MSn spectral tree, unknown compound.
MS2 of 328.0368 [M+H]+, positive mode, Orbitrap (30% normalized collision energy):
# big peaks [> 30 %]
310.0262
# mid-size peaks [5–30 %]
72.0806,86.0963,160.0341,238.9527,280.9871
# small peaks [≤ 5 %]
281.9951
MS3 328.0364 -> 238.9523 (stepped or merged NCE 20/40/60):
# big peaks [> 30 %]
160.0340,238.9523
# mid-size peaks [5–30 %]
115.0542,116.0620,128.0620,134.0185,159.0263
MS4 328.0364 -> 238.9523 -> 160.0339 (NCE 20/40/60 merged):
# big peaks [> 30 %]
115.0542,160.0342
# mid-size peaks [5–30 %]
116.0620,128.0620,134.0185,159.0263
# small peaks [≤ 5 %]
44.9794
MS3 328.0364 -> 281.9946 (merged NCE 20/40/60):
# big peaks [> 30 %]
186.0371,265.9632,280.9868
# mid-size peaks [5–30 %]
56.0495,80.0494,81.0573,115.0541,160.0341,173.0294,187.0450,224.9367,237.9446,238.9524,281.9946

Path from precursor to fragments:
C14H19BrNOS+ -(C4H11NO)-> C10H8BrS+ -(Br)-> C10H8S+
C14H19BrNOS+ -(C2H6O)-> C12H13BrNS+
Anyone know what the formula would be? C14H18BrNOS
Top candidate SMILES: CCN(CC)CC(O)c1cc2cc(Br)ccc2s1
Name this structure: 1-(5-bromo-1-benzothien-2-yl)-2-(diethylamino)ethanol
